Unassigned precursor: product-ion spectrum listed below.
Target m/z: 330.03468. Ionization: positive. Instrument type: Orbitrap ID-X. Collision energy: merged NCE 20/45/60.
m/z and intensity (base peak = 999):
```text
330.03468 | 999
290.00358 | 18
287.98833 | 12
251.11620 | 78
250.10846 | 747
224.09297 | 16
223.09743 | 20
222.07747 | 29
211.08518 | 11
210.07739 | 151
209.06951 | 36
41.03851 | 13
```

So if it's [M+H]+, the molecule itself is 330.03468 - 1.0073 = 329.0274 Da.
The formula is C14H12BrN5 (-0.6 ppm, RDBE 11).
Identify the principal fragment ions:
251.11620 C14H13N5+, loss of a bromine radical (Br)
250.10846 C14H12N5+, loss of hydrogen bromide (BrH)
210.07739 C11H8N5+, loss of C3H5Br
209.06951 C11H7N5+, loss of C3H6Br
The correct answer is N-(2-bromophenyl)-9-cyclopropyl-9H-purin-6-amine, C14H12BrN5, SMILES Brc1ccccc1Nc1ncnc2c1ncn2C1CC1.
